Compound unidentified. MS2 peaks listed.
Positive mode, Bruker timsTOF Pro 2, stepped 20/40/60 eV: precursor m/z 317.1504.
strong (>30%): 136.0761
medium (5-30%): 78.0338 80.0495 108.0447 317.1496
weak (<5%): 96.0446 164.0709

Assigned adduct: [M+H]+. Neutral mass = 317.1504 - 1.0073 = 316.1431 Da.
Elemental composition C17H20N2O4 (+2.6 ppm, RDBE 9), picked from 45 formulas within 10 ppm.
MS2 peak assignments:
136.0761 C8H10NO+, loss of C9H11NO3
108.0447 C6H6NO+, loss of C11H15NO3
80.0495 C5H6N+, loss of C12H15NO4
78.0338 C5H4N+, loss of C12H17NO4
Candidate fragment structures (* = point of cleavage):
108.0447 *Cn1ccccc1=O
These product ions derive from O=C(OCCCn1ccccc1=O)c1noc2c1CCCCC2, molecular formula C17H20N2O4.
